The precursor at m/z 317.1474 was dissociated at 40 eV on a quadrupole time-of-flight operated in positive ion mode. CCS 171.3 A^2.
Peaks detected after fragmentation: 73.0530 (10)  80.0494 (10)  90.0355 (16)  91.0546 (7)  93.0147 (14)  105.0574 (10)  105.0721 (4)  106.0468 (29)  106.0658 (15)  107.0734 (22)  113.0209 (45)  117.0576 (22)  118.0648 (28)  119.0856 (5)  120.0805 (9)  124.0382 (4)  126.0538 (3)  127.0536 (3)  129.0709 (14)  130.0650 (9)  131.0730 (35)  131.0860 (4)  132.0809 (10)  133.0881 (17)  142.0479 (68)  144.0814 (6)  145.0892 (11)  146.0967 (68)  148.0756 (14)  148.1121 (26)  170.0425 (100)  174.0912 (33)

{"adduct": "[M+H]+", "neutral_mass": "316.1399", "precursor_ion": "C15H20F3N2O2+", "fragments": "170.0425 C5H7F3NO2+; 146.0967 C10H12N+; 142.0479 C4H7F3NO+", "formula": "C15H19F3N2O2", "rdbe": "6", "groups": "amide, alcohol, trifluoromethyl", "smiles": "CN(CC(O)C(F)(F)F)C(=O)c1cc(C2CC2)[nH]c1C1CC1"}
